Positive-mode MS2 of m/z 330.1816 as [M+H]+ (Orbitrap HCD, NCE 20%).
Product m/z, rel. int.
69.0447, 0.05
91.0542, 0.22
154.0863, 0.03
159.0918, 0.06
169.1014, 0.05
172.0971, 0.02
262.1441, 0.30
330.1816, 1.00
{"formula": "C18H23N3O3", "diagnostic_ions": "91.0542 = benzyl/tropylium", "smiles": "n1ccn(CC2CC(O)C(NC(=O)COCc3ccccc3)C2)c1"}
